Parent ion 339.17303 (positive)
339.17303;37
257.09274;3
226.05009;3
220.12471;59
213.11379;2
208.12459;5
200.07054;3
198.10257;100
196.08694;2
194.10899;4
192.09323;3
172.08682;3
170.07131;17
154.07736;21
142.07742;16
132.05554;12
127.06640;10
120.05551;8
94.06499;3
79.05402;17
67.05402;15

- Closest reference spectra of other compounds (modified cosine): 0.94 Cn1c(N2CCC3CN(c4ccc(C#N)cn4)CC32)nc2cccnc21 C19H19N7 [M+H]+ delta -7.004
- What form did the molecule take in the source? [M+H]+
- Candidate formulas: C18H19FN6 (+0.7 ppm), C19H27ClO3 (+2.6 ppm), C10H23FN8O2S (+2.6 ppm), C17H29ClF2S (+3.2 ppm); 21 CHNOPSFCl formulas within 5 ppm
- Chemical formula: C18H19FN6
- Structure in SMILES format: C1CC2CN(c3ccc(C#N)cn3)CC2N1c1ncnc(CC)c1F
- Name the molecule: 6-[1-(6-ethyl-5-fluoropyrimidin-4-yl)-octahydropyrrolo[3,4-b]pyrrol-5-yl]pyridine-3-carbonitrile
- MS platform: Orbitrap ID-X
- Collision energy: NCE 45
